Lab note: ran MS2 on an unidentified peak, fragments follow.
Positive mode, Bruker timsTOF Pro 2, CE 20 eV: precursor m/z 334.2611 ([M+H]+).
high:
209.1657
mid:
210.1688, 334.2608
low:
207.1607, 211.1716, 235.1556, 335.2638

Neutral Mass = 333.2529
Precursor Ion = C18H32N5O+
Fragments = 209.1657 C12H21N2O+
Formula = C18H31N5O
Rdbe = 6
Groups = amide; tertiary amine; piperidine; pyrrolidine
Smiles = CC1CCCCN1C(=O)CN1CCCC1c1nncn1CC(C)C
